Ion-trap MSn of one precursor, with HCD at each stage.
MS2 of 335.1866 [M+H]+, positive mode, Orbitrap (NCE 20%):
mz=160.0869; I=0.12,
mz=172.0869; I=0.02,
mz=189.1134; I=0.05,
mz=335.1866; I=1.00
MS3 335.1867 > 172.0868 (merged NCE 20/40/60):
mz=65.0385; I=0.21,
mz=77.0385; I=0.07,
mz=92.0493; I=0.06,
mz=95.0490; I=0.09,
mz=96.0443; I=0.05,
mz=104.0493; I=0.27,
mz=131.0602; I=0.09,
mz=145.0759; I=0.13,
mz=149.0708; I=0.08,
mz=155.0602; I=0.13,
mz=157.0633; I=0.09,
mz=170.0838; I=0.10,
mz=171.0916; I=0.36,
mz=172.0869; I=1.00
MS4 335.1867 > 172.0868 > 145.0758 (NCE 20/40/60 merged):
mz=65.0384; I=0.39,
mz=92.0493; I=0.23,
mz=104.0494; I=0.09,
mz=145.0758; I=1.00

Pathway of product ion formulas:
C20H23N4O+ -(C10H13NO)-> C10H10N3+ -(CHN)-> C9H9N2+
Question: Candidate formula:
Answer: C20H22N4O
Question: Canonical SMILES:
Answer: CCC(C(=O)N1CCc2c(cnc3cc(C)nn23)C1)c1ccccc1
